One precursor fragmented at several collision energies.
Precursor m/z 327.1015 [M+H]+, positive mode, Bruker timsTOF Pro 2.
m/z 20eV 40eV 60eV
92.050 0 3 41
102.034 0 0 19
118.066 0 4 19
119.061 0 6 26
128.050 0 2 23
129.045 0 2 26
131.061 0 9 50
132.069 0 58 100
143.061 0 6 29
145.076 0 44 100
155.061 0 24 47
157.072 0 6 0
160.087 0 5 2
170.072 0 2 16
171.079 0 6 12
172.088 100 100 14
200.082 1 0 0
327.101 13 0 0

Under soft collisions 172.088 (C10H10N3+) leads; under hard collisions 132.069 (C8H8N2+) leads.
Question: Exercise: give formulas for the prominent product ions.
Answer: 172.088 C10H10N3+, 170.072 C10H8N3+, 155.061 C10H7N2+, 145.076 C9H9N2+, 143.061 C9H7N2+, 132.069 C8H8N2+, 131.061 C8H7N2+, 129.045 C8H5N2+
Question: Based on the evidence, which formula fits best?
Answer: C17H15ClN4O
Question: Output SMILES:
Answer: O=C(CNc1ccccc1-n1cccn1)Nc1cccc(Cl)c1
